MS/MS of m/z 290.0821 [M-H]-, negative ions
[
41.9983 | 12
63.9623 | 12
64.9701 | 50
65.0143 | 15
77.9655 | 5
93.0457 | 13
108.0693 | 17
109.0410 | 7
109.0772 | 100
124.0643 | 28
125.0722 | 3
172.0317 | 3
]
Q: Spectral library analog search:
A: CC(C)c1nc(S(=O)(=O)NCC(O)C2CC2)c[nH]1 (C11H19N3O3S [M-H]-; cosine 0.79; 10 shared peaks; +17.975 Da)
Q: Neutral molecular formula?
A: C10H17N3O5S
Q: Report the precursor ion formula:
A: C10H16N3O5S-
Q: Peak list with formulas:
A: 109.0772 C6H9N2-; 108.0693 C6H8N2-; 93.0457 C5H5N2-; 77.9655 NO2S-; 65.0143 C3HN2-; 64.9701 HO2S-; 63.9623 O2S-; 41.9983 CNO-
Q: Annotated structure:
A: COCC(NS(=O)(=O)c1cnc(C(C)C)[nH]1)C(=O)O
Q: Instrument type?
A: Orbitrap ID-X
Q: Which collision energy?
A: NCE 60%
